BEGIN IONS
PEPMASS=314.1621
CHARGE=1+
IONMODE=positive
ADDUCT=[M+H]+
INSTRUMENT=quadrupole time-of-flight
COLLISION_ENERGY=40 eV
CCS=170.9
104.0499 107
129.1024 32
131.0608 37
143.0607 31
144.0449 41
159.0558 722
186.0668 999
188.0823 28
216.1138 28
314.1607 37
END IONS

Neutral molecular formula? C16H19N5O2
Structure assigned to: 1,6-dimethyl-4-[5-methyl-2-(4H-1,2,4-triazol-4-yl)benzoyl]piperazin-2-one
Top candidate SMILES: Cc1ccc(-n2cnnc2)c(C(=O)N2CC(=O)N(C)C(C)C2)c1
